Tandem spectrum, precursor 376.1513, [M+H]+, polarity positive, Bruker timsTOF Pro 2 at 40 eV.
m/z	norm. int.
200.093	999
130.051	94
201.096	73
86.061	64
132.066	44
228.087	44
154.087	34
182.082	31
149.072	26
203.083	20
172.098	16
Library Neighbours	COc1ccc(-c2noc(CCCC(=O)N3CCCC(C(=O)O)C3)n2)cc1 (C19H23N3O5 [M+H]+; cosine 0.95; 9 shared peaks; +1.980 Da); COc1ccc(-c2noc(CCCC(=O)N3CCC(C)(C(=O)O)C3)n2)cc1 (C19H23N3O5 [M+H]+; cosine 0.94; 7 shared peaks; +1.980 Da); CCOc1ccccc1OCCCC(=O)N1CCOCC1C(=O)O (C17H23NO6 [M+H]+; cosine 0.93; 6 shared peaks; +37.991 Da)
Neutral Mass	375.1430
Candidate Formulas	C18H21N3O6 (+2.6 ppm), C11H24ClF2N7OS (+5.5 ppm), C13H21F4N3O5 (+6.1 ppm), C23H21NO4 (-8.1 ppm); 90 CHNOPSFCl formulas within 10 ppm
Formula	C18H21N3O6
Precursor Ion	C18H22N3O6+
Fragments	200.093 C9H14NO4+; 182.082 C9H12NO3+; 154.087 C8H12NO2+; 132.066 C5H10NO3+; 130.051 C5H8NO3+; 86.061 C4H8NO+
Rdbe	10
Smiles	COc1ccc(-c2noc(CCCC(=O)N3CCOC(C(=O)O)C3)n2)cc1
